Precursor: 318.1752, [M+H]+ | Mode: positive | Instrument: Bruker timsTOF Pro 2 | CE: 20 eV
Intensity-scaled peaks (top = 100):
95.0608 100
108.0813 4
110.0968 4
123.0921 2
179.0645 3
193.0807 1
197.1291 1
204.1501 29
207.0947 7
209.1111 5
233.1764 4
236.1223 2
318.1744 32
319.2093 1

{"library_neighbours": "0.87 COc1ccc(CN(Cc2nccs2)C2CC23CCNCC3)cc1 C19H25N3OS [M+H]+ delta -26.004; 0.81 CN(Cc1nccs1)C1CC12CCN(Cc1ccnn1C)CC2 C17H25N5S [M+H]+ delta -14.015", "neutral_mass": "317.1674", "formula": "C16H23N5S", "fragments": "233.1764 C13H21N4+; 209.1111 C11H17N2S+; 207.0947 C11H15N2S+; 204.1501 C12H18N3+; 179.0645 C9H11N2S+; 110.0968 C7H12N+; 108.0813 C7H10N+; 95.0608 C5H7N2+", "groups": "secondary amine, tertiary amine, piperidine, pyrazole, thiazole", "smiles": "Cn1cc(CN(Cc2nccs2)C2CC23CCNCC3)cn1"}
